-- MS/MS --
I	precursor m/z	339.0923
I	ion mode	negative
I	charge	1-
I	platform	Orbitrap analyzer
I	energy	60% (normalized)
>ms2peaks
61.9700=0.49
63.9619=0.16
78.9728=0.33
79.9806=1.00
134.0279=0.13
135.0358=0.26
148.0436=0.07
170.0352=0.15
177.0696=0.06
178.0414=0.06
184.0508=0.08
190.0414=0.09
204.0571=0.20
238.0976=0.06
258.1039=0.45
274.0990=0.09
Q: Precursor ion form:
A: [M-H]-
Q: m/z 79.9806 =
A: H2NO2S-
Q: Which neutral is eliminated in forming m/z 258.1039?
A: H3NO2S
Q: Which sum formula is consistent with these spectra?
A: C14H17FN4O3S
Q: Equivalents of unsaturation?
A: 8
Q: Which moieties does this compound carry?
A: amide, sulfonamide, benzene ring, piperidine, imidazole, aryl fluoride
Q: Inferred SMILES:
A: NS(=O)(=O)CC1CCCN(C(=O)c2cc3nc[nH]c3cc2F)C1
